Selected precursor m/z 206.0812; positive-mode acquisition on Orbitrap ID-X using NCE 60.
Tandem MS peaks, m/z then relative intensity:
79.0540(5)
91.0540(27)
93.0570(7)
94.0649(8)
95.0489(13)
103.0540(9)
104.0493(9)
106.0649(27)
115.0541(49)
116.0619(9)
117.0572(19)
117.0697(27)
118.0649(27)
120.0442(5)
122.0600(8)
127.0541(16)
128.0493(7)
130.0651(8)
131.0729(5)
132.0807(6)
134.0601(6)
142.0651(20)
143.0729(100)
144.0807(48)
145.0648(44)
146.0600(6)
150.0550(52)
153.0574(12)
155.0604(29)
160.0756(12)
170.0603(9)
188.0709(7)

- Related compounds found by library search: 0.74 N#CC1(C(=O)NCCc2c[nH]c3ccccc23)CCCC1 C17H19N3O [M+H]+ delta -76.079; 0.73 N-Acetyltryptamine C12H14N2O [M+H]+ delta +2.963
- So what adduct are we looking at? [M+H]+
- Monoisotopic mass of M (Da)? 205.0739
- Which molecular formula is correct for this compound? C11H11NO3
- Annotate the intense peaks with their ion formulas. 150.0550 C8H8NO2+, 143.0729 C10H9N+, 115.0541 C9H7+
- Are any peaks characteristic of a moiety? 91.0540 = benzyl/tropylium
- Structure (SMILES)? c12cc(C(=O)O)ccc1NC(=O)CCC2
